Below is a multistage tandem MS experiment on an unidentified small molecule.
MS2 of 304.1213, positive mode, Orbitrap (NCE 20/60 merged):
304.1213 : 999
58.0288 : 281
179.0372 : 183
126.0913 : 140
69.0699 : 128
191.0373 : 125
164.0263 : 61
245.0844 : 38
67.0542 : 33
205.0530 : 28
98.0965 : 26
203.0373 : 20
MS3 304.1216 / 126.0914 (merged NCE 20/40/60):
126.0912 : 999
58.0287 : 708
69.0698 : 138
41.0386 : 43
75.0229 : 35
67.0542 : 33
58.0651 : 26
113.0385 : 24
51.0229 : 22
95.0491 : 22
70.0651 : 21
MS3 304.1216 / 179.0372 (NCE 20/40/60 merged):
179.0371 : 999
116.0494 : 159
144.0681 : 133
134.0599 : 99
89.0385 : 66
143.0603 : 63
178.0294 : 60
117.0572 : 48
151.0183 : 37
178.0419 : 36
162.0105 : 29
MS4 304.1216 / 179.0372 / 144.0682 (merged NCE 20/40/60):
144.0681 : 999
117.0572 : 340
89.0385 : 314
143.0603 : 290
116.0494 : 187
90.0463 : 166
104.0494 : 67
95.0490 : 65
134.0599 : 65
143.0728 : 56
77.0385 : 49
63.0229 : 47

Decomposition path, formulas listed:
C16H19ClN3O+, minus C9H7ClN2 gives C7H12NO+
C16H19ClN3O+, minus C7H11NO gives C9H8ClN2+, minus Cl gives C9H8N2+
How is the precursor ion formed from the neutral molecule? [M+H]+
Formula: C16H18ClN3O
SMILES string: CNC(=O)C1CCN(c2ccnc3c(Cl)cccc23)CC1
